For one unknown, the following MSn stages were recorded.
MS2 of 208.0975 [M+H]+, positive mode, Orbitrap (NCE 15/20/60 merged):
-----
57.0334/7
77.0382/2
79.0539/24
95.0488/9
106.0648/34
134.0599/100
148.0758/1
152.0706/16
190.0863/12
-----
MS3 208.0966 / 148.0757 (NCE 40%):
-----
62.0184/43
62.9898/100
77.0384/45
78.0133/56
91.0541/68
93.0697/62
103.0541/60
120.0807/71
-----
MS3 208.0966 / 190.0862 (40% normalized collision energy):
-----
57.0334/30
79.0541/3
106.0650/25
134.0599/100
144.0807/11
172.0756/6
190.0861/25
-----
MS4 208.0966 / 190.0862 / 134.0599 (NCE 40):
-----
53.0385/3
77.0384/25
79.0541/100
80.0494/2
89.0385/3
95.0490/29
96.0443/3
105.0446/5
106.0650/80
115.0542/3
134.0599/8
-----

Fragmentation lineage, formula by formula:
C11H14NO3+, minus C2H4O2 gives C9H10NO+
C11H14NO3+, minus H2O gives C11H12NO2+, minus C3H4O gives C8H8NO+
FORMULA: C11H13NO3
SMILES: CCC(=O)Nc1ccc(C)cc1C(=O)O
